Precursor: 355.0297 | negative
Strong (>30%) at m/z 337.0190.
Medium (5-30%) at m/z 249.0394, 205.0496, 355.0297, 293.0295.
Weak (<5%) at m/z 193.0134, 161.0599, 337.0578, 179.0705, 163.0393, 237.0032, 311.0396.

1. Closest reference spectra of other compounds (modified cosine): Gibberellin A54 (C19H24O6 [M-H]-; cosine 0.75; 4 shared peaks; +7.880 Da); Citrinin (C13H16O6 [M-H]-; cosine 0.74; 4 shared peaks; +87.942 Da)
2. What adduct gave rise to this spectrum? [M-H]-
3. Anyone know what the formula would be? C14H12O11
4. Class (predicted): Benzenoids / Benzene and substituted derivatives
5. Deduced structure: O=C(O)CC(C(=O)O)C1c2c(cc(O)c(O)c2O)C(=O)OC1C(=O)O
6. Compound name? (2R)-2-[(3S)-3-carboxy-5,6,7-trihydroxy-1-oxo-3,4-dihydro-1H-2-benzopyran-4-yl]butanedioic acid
7. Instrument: Orbitrap ID-X
8. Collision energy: NCE 20
